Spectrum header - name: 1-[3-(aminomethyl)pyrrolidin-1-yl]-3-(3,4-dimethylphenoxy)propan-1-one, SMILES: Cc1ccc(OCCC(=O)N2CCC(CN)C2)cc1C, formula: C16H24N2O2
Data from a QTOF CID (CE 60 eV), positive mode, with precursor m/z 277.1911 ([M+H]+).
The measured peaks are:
77.039 36
79.055 52
82.065 10
84.081 31
91.055 17
103.055 37
105.070 100
107.086 8
CCS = 166.8
